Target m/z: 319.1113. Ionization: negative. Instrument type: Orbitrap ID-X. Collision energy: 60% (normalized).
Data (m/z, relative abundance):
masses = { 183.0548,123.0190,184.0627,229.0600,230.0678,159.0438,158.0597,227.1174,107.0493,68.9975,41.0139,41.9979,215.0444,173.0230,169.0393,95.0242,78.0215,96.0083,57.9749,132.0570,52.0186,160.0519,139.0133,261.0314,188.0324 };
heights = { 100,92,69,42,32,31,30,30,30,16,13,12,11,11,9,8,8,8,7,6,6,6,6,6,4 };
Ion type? [M-H]-
exact_mass_neutral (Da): 320.1195
Which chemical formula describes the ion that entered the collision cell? C16H19N2O3S-
Major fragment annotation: 230.0678 C12H10N2O3-, 229.0600 C12H9N2O3-, 184.0627 C11H8N2O-, 183.0548 C11H7N2O-, 123.0190 C5H3N2O2-
Ion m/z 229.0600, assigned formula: C12H9N2O3-
Going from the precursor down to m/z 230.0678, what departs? C4H9S
Diagnostic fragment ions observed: 41.9979 = cyanate
Which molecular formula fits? C16H20N2O3S
RDB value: 8
Detected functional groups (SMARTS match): phenol; thioether; benzene ring; pyrimidine
Best-matching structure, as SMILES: CCCOc1ccc(Cc2c(O)nc(SC)[nH]c2=O)cc1C
Putative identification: 5-(3-methyl-4-propoxybenzyl)-2-(methylsulfanyl)-4,6-pyrimidinediol
